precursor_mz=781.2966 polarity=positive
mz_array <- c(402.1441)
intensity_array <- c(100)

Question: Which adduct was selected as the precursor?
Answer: [2M+Na]+
Question: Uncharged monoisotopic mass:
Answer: 379.1532
Question: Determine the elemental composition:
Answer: C21H21N3O4
Question: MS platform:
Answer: Bruker timsTOF Pro 2
Question: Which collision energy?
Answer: 20/40/60 eV combined
Question: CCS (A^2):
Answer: 265.7
